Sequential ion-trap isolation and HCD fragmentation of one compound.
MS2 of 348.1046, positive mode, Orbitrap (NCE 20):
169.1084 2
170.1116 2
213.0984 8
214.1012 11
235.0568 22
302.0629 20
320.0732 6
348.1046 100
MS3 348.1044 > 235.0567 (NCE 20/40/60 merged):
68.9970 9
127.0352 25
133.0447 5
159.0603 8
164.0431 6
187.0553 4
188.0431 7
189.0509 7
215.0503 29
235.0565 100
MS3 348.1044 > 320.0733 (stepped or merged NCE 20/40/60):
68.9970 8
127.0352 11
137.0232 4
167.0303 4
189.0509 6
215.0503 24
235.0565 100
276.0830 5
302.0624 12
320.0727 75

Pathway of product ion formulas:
C18H16F2NO4+ -(C5H7NO2)-> C13H9F2O2+
C18H16F2NO4+ -(C2H4)-> C16H12F2NO4+
Question: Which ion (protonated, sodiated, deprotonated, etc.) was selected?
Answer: [M+H]+
Question: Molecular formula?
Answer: C18H15F2NO4
Question: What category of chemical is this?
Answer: Phenylpropanoids and polyketides / Neoflavonoids
Question: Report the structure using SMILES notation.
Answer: C(=O)(OCC)C1=C(N)Oc2cc(O)ccc2C1c1ccc(F)cc1F
